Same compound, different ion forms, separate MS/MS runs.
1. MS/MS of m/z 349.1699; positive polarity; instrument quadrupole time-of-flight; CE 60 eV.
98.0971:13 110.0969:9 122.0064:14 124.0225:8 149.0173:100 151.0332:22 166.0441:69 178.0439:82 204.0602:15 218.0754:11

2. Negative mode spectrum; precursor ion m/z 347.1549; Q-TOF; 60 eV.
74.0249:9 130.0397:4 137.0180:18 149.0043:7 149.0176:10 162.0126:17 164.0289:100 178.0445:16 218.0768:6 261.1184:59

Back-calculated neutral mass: 348.1626 from 349.1699 as [M+H]+; 348.1622 from 347.1549 as [M-H]-.
Anyone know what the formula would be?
C17H24N4O2S
Annotate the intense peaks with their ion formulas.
from the [M+H]+ precursor, 204.0602 C10H10N3S+; 178.0439 C8H8N3S+; 166.0441 C7H8N3S+; 151.0332 C7H7N2S+; 149.0173 C7H5N2S+
What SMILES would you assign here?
CCOCC(=O)N1CCC(C)(CNc2ncnc3scc(C)c23)C1
Name:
2-ethoxy-1-{3-methyl-3-[({5-methylthieno[2,3-d]pyrimidin-4-yl}amino)methyl]pyrrolidin-1-yl}ethan-1-one
